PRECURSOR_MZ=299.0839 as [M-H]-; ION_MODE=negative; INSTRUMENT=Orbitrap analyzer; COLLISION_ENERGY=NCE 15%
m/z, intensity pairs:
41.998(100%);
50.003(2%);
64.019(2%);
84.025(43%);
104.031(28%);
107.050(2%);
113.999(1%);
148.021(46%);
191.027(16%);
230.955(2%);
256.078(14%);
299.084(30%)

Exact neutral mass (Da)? 300.0922. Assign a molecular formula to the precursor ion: C13H13F2N2O4-. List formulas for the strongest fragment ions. 256.078 C12H12F2NO3-; 104.031 C4H4F2N-; 84.025 C4H3FN-; 41.998 CNO-. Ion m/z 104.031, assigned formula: C4H4F2N-. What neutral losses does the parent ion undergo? CHNO (isocyanic acid) to 256.078. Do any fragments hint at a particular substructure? 41.998 = cyanate. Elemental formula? C13H14F2N2O4. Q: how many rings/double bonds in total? 7. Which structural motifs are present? amide; alcohol; carbamate; benzene ring. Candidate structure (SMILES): NC(=O)C(F)(F)C1(O)CN(C(=O)OCc2ccccc2)C1.
